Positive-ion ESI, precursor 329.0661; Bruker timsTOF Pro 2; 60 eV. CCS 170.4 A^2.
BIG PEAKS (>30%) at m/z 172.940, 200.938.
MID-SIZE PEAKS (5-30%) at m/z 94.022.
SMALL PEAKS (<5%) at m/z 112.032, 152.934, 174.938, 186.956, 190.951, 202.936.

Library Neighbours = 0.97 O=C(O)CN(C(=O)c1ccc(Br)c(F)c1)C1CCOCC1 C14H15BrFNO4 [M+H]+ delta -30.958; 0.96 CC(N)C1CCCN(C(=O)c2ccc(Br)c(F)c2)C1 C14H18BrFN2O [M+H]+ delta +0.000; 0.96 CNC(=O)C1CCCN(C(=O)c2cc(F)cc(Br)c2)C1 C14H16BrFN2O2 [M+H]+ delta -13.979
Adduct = [M+H]+
Neutral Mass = 328.0587
Formula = C14H18BrFN2O
Smiles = CC(N)C1CCCN(C(=O)c2cc(F)cc(Br)c2)C1
